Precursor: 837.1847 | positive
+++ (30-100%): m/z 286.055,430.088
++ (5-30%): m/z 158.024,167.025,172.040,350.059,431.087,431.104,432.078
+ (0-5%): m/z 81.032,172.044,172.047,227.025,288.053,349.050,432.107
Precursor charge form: [2M+Na]+. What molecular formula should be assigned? C18H21N3O4S2. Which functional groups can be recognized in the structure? sulfonamide; thioether; benzene ring; furan; pyrimidine. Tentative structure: C(CSc1nc2ccccc2c(=O)n1Cc1ccco1)CS(=O)(=O)N(C)C. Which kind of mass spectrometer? Bruker timsTOF Pro 2. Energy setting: 60 eV. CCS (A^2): 267.2.
